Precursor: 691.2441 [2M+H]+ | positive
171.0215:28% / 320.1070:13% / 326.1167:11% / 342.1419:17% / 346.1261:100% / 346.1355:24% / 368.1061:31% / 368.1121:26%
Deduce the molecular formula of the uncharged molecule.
C19H17F2NO3
Instrument:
Bruker timsTOF Pro 2
Collision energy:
40 eV
Collision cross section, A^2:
251.3
